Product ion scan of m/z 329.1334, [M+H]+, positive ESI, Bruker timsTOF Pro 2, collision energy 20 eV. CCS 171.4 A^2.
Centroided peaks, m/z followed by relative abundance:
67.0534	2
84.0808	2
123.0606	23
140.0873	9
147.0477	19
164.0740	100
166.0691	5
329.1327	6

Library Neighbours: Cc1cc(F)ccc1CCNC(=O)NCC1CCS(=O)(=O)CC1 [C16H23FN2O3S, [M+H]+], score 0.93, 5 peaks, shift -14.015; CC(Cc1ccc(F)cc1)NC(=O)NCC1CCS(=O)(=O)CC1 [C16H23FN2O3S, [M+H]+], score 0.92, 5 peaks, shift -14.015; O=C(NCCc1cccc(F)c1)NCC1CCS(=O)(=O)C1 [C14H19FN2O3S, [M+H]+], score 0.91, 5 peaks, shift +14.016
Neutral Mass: 328.1257
Formula: C15H21FN2O3S
Fragments: 164.0740 C6H14NO2S+, 147.0477 C6H11O2S+, 140.0873 C8H11FN+, 123.0606 C8H8F+
Smiles: Cc1ccc(CNC(=O)NCC2(CS(C)(=O)=O)CC2)cc1F
